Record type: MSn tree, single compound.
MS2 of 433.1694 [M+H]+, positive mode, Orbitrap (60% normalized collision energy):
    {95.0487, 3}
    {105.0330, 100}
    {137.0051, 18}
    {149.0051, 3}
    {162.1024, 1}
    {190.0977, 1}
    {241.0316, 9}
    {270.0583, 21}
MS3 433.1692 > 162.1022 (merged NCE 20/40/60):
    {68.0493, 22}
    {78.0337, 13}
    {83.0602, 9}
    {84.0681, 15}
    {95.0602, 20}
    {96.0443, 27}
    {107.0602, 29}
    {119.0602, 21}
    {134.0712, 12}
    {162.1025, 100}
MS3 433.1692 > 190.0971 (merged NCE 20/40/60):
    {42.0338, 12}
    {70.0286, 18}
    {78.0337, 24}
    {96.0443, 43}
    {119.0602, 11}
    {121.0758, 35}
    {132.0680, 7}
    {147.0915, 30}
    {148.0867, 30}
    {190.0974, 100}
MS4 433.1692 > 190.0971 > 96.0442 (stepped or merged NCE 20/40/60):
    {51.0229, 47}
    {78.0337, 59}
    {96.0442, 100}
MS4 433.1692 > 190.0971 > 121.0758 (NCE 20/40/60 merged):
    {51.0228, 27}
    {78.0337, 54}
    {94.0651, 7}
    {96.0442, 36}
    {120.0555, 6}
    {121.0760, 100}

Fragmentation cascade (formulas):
C24H25N4O2S+ -(C15H13NO2S)-> C9H12N3+
C24H25N4O2S+ -(C14H13NOS)-> C10H12N3O+ -(C5H6N2)-> C5H6NO+
C24H25N4O2S+ -(C14H13NOS)-> C10H12N3O+ -(C3H3NO)-> C7H9N2+
{"formula": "C24H24N4O2S", "name": "1-{5-BENZOYL-4H,5H,6H,7H-THIENO[3,2-C]PYRIDINE-2-CARBONYL}-4-(PYRIDIN-2-YL)PIPERAZINE", "smiles": "O=C(c1ccccc1)N1CCc2sc(C(=O)N3CCN(c4ccccn4)CC3)cc2C1"}
